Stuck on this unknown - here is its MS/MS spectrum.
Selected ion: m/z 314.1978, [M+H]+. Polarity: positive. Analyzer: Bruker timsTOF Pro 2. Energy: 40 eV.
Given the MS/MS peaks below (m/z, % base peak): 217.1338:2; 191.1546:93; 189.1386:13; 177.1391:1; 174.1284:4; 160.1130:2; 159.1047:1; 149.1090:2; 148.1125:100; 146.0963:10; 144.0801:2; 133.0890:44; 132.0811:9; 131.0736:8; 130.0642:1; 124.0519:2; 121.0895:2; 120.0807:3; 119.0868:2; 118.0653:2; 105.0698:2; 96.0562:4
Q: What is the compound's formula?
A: C17H23N5O
Q: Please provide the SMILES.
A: c1(N2CCN(C(=O)Nc3cnn(C)c3)CC2)cccc(C)c1C
